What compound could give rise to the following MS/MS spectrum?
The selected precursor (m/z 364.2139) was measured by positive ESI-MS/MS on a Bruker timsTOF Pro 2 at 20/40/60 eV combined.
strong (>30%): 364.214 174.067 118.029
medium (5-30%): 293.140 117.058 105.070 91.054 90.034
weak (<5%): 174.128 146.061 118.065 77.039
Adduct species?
[M+H]+
Based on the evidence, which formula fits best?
C21H25N5O
What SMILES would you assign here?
c1c(C(=O)NCc2ccccc2CN2CCCC2)ccc2c1nnn2CC
